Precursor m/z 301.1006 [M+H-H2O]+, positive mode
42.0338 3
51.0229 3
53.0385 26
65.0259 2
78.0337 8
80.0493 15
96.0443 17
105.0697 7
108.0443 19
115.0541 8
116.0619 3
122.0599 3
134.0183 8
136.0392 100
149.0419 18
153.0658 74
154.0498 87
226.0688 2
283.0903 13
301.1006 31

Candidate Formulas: C16H18N2O3S (+0.2 ppm), C14H20FO5P (+2.0 ppm), C12H21ClF2O5 (-2.1 ppm), C19H14F4 (+2.3 ppm), C9H21ClFN4O3P (+4.7 ppm); 34 CHNOPSFCl formulas within 5 ppm
Formula: C16H18N2O3S
Precursor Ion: C16H17N2O2S+
Fragments: 283.0903 C16H15N2OS+; 153.0658 C7H9N2O2+; 149.0419 C9H9S+; 136.0392 C7H6NO2+; 108.0443 C6H6NO+; 96.0443 C5H6NO+; 80.0493 C5H6N+; 53.0385 C4H5+
Neutral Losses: H2O (water) to 283.0903
Rdbe: 9
Smiles: Cn1cccc(C(=O)NCC2(O)CCCc3sccc32)c1=O
Instrument: Orbitrap ID-X, MSn scans merged into one pseudo-MS2
Collision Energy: stepped or merged NCE 20/30/40/60
